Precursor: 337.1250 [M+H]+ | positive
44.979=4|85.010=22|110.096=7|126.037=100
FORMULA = C16H21ClN4S
FRAGMENTS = 126.037 C6H8NS+; 110.096 C7H12N+
SMILES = C1(n2cc(Cl)cn2)CC2CCC(C1)N2Cc1sc(C)nc1C
INSTRUMENT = Orbitrap ID-X
COLLISION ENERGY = NCE 60%
